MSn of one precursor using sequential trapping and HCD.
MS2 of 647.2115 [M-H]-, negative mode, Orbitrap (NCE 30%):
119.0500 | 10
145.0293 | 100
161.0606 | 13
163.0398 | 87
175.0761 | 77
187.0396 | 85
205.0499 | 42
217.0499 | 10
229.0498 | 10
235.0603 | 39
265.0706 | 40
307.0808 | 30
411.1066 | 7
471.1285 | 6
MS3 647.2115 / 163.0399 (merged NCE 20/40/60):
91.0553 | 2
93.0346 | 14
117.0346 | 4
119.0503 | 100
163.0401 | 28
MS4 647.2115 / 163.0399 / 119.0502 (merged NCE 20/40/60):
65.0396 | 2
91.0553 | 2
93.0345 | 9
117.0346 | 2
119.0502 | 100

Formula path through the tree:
C35H35O12-, minus C26H28O9 gives C9H7O3-, minus CO2 gives C8H7O-
Candidate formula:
C35H36O12
Exam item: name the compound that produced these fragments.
feroxin B
Molecular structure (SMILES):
O(C(=O)C=Cc1ccc(O)cc1)C1C(COC(=O)C=Cc2ccc(O)cc2)OC(OC2Cc3cc(O)cc(O)c3C(C)C2)C(O)C1O
